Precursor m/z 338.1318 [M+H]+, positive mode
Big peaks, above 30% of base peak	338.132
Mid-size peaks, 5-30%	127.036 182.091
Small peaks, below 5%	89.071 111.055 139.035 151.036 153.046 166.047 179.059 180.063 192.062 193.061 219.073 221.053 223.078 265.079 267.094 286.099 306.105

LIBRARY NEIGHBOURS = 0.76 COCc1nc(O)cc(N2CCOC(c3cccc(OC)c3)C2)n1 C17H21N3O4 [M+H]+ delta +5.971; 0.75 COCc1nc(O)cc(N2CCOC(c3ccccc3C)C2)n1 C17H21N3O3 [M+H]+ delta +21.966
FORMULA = C16H17F2N3O3
PRECURSOR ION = C16H18F2N3O3+
FRAGMENTS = 182.091 C8H12N3O2+; 180.063 C10H8F2N+; 139.035 C8H5F2+; 127.036 C7H5F2+; 111.055 C5H7N2O+
SMILES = COCc1nc(O)cc(N2CCOC(c3ccc(F)c(F)c3)C2)n1
INSTRUMENT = Bruker timsTOF Pro 2
COLLISION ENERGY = 20/40/60 eV combined
CCS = 181.3
